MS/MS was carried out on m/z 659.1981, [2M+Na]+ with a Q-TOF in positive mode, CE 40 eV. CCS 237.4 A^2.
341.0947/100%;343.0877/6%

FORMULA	C13H19FN2O4S
